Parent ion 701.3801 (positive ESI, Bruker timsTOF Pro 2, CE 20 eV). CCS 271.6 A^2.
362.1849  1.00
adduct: [2M+Na]+
formula: C20H25N3O2
precursor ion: C40H50N6NaO4+
fragments: 362.1849 C20H25N3NaO2+
